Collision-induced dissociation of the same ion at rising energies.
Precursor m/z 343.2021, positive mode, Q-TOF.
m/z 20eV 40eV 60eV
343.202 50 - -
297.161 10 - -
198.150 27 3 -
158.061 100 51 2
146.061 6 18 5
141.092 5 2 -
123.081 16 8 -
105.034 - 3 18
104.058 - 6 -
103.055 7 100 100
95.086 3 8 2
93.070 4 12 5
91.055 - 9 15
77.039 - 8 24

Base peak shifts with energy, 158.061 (C10H8NO+) first, then 103.055 (C8H7+) at the top of the ramp.
Give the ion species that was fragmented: [M+H]+. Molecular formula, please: C20H26N2O3. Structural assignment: CCOC1CC(NCc2ncc(-c3ccccc3)o2)C12CCOCC2.
